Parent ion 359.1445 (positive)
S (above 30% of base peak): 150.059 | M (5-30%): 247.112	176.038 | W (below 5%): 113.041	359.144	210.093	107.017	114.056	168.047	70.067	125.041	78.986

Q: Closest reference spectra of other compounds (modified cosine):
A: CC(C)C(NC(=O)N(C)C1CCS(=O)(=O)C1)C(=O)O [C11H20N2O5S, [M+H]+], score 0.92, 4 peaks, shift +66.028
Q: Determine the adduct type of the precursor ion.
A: [M+H]+
Q: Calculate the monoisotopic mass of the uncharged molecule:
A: 358.1363
Q: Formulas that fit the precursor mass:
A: C16H23FN2O4S (+2.7 ppm), C9H24ClN8O3P (-7.1 ppm), C15H31ClO3S2 (-8.6 ppm); 90 CHNOPSFCl formulas within 10 ppm
Q: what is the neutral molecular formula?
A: C16H23FN2O4S
Q: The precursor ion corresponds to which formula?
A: C16H24FN2O4S+
Q: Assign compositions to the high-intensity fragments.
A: 176.038 C6H10NO3S+, 150.059 C5H12NO2S+, 113.041 C6H6FO+
Q: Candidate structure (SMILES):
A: CCC(CNC(=O)N1CCS(=O)(=O)CC1C)Oc1cccc(F)c1
Q: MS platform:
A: Bruker timsTOF Pro 2
Q: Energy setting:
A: 20/40/60 eV combined
Q: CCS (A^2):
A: 184.2
